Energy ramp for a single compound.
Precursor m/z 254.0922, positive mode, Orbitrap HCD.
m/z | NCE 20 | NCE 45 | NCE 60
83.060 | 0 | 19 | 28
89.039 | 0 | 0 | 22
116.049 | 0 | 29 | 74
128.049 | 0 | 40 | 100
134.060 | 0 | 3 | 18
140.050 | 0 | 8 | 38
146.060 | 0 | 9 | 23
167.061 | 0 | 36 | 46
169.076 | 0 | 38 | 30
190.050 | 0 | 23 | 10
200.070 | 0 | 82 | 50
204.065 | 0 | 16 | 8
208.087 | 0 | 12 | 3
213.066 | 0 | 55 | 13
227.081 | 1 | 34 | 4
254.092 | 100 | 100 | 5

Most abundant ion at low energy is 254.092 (C14H12N3O2+); at high energy it is 128.049 (C9H6N+).
What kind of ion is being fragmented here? [M+H]+
Dominant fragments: 208.087 C13H10N3+; 146.060 C9H8NO+; 140.050 C10H6N+; 128.049 C9H6N+; 83.060 C4H7N2+
Elemental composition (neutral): C14H11N3O2
SMILES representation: Cc1nccn1-c1cc(C(=O)O)c2ccccc2n1
